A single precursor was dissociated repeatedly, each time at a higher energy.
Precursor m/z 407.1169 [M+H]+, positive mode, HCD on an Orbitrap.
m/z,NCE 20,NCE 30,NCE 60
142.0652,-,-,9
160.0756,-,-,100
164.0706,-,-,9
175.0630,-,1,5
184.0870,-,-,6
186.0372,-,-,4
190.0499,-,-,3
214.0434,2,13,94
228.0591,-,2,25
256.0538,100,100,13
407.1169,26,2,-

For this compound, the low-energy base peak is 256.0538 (C13H10N3OS+) and the high-energy base peak is 160.0756 (C10H10NO+).
Note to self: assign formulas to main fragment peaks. 256.0538 C13H10N3OS+, 228.0591 C12H10N3S+, 214.0434 C11H8N3S+, 160.0756 C10H10NO+
Formula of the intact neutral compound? C21H18N4O3S
Proposed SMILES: Cc1cc2nnc(SCC(=O)Nc3ccc4c(c3)OCCO4)n2c2ccccc12
